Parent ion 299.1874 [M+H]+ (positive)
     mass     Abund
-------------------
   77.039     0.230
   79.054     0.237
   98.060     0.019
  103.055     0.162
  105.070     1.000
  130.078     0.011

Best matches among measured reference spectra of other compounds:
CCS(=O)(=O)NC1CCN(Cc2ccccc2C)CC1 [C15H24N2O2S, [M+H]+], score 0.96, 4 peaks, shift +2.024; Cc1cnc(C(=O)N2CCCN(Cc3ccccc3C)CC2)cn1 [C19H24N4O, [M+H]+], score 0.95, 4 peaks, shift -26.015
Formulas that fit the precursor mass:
C17H22N4O (+2.6 ppm), C9H26N6O3S (+4.7 ppm), C16H26O5 (+7.0 ppm); 17 CHNOPSFCl formulas within 10 ppm
Which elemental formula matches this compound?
C17H22N4O
Structure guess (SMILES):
Cc1cccc(CN(C(=O)NCCn2ccnc2)C2CC2)c1
MS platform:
Bruker timsTOF Pro 2
CE:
60 eV
Collision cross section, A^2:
164.2
